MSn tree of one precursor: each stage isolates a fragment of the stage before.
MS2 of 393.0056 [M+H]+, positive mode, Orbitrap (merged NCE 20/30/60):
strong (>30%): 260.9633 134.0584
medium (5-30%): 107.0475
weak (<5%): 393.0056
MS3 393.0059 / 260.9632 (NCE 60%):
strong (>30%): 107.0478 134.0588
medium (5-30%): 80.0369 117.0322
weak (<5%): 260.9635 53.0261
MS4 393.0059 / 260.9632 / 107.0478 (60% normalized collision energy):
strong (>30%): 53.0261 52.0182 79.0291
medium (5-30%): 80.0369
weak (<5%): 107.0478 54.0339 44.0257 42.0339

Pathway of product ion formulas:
C11H14IN4O4+, minus C5H8O4 gives C6H6IN4+
FORMULA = C11H13IN4O4
NAME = 5-Iodotubercidin
SMILES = Nc1ncnc2c1c(I)cn2C1OC(CO)C(O)C1O
